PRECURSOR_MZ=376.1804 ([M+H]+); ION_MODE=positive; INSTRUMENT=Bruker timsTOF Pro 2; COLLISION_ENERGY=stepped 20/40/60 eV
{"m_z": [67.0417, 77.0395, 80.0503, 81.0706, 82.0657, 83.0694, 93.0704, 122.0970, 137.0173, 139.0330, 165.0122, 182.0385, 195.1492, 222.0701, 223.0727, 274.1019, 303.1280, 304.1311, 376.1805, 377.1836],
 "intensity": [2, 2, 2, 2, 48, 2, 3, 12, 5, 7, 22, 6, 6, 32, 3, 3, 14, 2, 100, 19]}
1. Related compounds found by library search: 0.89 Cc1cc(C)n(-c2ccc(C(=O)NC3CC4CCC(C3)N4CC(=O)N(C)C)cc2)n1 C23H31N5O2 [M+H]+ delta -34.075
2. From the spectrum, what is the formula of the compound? C18H25N5O2S
3. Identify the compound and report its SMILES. Cc1cn2cc(C(=O)NC3CC4CCC(C3)N4CC(=O)N(C)C)sc2n1
